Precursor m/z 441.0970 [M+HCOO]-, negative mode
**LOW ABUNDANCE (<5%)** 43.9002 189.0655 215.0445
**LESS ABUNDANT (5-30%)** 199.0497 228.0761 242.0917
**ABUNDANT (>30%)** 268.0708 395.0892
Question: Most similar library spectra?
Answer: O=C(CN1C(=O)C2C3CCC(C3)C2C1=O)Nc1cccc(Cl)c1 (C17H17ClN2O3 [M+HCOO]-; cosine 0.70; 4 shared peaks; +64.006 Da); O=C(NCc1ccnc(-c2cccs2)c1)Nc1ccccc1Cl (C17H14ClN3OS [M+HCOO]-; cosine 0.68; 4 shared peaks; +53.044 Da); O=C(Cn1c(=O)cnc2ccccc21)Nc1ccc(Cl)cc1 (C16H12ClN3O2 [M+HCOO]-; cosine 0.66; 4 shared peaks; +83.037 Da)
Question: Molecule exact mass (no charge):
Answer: 396.0989
Question: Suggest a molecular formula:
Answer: C20H17ClN4O3
Question: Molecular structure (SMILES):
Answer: O=C(Cn1c(=O)cnc2cc(C(=O)NC3CC3)ccc21)Nc1ccc(Cl)cc1
Question: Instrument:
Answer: Orbitrap ID-X
Question: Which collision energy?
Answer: NCE 20%
